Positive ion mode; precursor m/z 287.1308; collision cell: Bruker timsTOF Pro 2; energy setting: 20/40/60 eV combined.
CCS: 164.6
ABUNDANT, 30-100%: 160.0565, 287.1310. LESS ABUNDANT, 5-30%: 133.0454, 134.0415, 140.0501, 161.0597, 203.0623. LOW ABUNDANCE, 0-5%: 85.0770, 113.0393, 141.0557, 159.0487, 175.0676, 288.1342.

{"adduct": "[M+H]+", "formula": "C15H15FN4O", "precursor_ion": "C15H16FN4O+", "fragments": "160.0565 C10H7FN+; 159.0487 C10H6FN+; 85.0770 C4H9N2+", "smiles": "CCCc1nnc(NCc2cc(F)cc3cccnc23)o1"}
